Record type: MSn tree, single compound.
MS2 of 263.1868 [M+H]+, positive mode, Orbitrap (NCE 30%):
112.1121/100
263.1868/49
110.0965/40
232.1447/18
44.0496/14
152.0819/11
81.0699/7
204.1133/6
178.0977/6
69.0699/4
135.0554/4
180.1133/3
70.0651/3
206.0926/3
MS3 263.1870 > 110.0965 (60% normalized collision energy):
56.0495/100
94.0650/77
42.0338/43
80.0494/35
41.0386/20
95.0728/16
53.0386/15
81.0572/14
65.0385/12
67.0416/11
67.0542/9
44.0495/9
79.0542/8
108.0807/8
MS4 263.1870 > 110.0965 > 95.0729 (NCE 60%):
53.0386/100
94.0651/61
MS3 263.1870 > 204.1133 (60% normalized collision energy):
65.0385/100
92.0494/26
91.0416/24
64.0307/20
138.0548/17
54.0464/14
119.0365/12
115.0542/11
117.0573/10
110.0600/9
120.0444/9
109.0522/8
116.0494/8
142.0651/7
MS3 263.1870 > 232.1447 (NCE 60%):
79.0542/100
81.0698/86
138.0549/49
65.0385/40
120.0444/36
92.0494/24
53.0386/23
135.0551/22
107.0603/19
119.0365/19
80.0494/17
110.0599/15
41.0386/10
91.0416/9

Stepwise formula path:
C14H23N4O+ -(C7H11N3O)-> C7H12N+ -(CH3)-> C6H9N+
C14H23N4O+ -(C3H9N)-> C11H14N3O+
C14H23N4O+ -(CH5N)-> C13H18N3O+
1. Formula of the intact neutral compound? C14H22N4O
2. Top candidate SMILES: CC1CC(NC(=O)c2ccnc(CN)c2)CCN1C
